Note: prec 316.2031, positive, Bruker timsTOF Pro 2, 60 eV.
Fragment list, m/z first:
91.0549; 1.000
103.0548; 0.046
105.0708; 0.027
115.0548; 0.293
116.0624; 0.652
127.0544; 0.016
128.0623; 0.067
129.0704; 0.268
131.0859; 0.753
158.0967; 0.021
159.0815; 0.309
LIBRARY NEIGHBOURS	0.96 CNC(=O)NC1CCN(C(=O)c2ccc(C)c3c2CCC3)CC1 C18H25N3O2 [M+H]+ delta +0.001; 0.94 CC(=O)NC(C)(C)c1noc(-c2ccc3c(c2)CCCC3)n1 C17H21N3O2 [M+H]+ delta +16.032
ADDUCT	[M+H]+
FORMULA	C18H25N3O2
PRECURSOR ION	C18H26N3O2+
RDBE	8
SMILES	CCNC(=O)N1CCC(NC(=O)c2ccc(C)c3c2CCC3)C1
NAME	N-ethyl-3-(7-methyl-2,3-dihydro-1H-indene-4-amido)pyrrolidine-1-carboxamide
